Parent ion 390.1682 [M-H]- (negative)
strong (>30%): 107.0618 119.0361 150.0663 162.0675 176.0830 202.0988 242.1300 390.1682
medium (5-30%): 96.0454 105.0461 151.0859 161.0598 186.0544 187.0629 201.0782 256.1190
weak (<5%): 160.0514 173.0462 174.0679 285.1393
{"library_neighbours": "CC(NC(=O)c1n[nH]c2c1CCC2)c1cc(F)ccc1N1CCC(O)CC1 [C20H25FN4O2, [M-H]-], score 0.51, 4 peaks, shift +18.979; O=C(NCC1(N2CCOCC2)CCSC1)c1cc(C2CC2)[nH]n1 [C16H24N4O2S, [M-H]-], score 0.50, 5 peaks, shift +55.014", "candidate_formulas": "C20H21N7O2 (-0.5 ppm), C15H32F2NO4PS (-0.8 ppm), C12H25F4N7OS (-5.8 ppm); 92 CHNOPSFCl formulas within 10 ppm", "formula": "C20H21N7O2", "smiles": "O=C(c1n[nH]c2c1CCC2)N1CC2CCCC2(c2nc(-c3cnccn3)no2)C1", "instrument": "Bruker timsTOF Pro 2", "collision_energy": "40 eV", "ccs": "206.1"}
